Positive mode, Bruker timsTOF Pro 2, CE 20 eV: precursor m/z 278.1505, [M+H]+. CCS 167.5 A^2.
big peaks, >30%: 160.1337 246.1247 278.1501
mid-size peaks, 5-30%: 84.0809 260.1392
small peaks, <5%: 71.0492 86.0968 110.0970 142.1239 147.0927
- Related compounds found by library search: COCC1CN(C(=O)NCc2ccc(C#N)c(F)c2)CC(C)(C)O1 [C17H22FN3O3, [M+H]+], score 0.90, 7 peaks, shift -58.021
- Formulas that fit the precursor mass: C11H20FN3O4 (-2.0 ppm), C14H19N3O3 (+2.1 ppm), C13H24ClNO3 (-4.5 ppm), C8H20N7O2P (+5.8 ppm), C14H19F4N (-7.7 ppm); 11 CHNOPSFCl formulas within 10 ppm
- Assigned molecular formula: C14H19N3O3
- Top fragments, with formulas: 260.1392 C14H18N3O2+, 246.1247 C13H16N3O2+, 160.1337 C8H18NO2+, 110.0970 C7H12N+, 84.0809 C5H10N+
- Predicted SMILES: COCC1CN(C(=O)c2cc(C#N)c[nH]2)CC(C)(C)O1
